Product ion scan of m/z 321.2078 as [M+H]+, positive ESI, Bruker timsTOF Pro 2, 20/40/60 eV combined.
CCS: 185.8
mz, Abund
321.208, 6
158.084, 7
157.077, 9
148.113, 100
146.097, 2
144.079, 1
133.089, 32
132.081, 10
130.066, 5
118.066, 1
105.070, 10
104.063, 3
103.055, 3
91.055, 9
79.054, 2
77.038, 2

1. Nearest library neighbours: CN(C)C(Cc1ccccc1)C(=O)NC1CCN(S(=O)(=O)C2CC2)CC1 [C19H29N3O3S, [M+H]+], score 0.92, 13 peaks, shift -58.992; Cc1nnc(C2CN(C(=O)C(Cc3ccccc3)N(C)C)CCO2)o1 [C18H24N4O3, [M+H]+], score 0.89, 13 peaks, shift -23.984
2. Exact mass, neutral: 320.2001
3. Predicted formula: C20H24N4
4. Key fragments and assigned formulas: 158.084 C10H10N2+, 157.077 C10H9N2+, 148.113 C10H14N+, 133.089 C9H11N+, 132.081 C9H10N+, 130.066 C9H8N+, 105.070 C8H9+, 91.055 C7H7+
5. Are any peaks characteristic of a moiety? 91.055 = benzyl/tropylium, 77.038 = phenyl
6. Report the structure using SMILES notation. N(C)(C)CC(NCc1ccc(-n2ccnc2)cc1)c1ccccc1
